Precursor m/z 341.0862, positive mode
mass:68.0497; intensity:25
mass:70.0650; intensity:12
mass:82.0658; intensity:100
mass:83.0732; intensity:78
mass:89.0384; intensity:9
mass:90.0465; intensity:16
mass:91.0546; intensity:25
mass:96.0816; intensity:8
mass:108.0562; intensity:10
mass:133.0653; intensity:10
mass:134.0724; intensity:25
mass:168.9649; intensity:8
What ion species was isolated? [M+H]+. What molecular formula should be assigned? C15H21BrN2O2. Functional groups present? amide; primary amine; benzene ring; pyrrolidine; aryl bromide. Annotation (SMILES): c1(Br)cc(C)ccc1OC(C)C(=O)N1CCC(CN)C1. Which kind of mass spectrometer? Bruker timsTOF Pro 2. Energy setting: 60 eV. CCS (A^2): 168.6.
